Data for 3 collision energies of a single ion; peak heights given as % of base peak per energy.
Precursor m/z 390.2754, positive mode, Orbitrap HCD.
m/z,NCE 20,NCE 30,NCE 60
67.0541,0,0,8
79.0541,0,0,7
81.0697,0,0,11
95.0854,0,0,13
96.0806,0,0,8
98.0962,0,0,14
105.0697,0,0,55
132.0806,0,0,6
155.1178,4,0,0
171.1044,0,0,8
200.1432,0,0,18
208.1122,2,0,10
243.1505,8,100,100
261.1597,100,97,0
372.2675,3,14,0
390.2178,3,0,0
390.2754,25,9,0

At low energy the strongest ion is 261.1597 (C15H21N2O2+), but at high energy 243.1505 (C15H19N2O+) outgrows it.
Adduct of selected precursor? [M+H]+
Empirical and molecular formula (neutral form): C22H35N3O3
Resolved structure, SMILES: CC1CC(CNC(=O)NCC2CCN(CC(O)c3ccccc3)CC2)CCO1
